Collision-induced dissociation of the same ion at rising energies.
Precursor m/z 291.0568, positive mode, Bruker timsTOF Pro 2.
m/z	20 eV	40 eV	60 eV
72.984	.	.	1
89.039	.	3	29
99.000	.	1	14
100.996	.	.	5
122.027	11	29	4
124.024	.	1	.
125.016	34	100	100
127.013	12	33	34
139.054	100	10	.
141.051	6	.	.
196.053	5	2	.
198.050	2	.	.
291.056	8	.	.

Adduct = [M+H]+
Fragments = 125.016 C7H6Cl+; 122.027 C3H8NO2S+; 89.039 C7H5+
Formula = C11H15ClN2O3S
Smiles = CS(=O)(=O)NCCNC(=O)Cc1ccccc1Cl
